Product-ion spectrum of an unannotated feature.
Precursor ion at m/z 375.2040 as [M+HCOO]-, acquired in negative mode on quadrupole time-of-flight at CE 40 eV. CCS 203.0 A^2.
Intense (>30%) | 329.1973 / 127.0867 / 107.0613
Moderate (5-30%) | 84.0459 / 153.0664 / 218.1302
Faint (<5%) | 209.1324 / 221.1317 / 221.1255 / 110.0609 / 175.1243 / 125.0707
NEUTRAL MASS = 330.2056
PRECURSOR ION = C19H27N4O4-
FRAGMENTS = 329.1973 C18H25N4O2-; 127.0867 C6H11N2O-; 107.0613 C6H7N2-
NEUTRAL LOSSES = CH2O2 (formic acid from the adduct) to 329.1973
FORMULA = C18H26N4O2
RDBE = 8
GROUPS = amide; aniline nitrogen; pyridine; piperidine
SMILES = Cc1ccc(N2CCC(C(=O)NCCNC(=O)C3CC3)CC2)nc1
